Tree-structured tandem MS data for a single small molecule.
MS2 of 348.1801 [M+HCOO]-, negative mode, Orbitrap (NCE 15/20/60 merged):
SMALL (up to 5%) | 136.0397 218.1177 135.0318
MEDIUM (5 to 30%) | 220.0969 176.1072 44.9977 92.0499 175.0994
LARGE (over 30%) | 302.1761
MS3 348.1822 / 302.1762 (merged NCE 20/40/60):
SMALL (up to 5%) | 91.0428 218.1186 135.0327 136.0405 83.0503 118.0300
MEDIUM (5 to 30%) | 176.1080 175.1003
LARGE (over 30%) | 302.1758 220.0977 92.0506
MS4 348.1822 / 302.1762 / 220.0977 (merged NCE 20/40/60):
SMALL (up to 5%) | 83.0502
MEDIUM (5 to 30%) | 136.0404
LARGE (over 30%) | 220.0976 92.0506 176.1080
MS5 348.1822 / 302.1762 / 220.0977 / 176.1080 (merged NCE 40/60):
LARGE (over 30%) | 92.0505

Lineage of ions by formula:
C19H26NO5-, minus CH2O2 gives C18H24NO3-, minus C6H10 gives C12H14NO3-, minus CO2 gives C11H14NO-
{"formula": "C18H25NO3", "smiles": "CCCCC(=O)Nc1ccc(C(=O)OC2CCCCC2)cc1", "name": "cyclohexyl 4-(pentanoylamino)benzoate"}
